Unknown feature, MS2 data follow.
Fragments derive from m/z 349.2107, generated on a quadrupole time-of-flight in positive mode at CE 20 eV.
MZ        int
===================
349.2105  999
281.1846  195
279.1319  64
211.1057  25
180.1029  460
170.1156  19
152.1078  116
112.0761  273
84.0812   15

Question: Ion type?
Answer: [M+H]+
Question: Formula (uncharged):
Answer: C17H27F3N2O2
Question: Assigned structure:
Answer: CC(C)C(C)N(CC(F)(F)F)C(=O)C1CCN(C(=O)C2CC2)CC1
